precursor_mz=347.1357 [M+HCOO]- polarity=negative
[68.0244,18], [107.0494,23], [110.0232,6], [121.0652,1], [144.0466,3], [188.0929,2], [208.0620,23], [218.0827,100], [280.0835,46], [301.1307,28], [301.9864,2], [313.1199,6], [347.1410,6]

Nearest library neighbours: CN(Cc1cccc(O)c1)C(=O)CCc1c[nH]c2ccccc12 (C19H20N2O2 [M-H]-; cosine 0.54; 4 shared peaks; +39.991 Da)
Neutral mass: 302.1379
Formula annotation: C15H18N4O3
Can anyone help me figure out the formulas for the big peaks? 301.1307 C15H17N4O3-; 218.0827 C12H12NO3-; 110.0232 C5H4NO2-; 107.0494 C7H7O-; 68.0244 C2H2N3-
Connectivity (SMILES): O=C(c1ccoc1C1CC1)N1CCC(O)(Cn2ccnn2)C1
Instrument: Bruker timsTOF Pro 2
Which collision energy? 20/40/60 eV combined
Collision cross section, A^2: 179.7
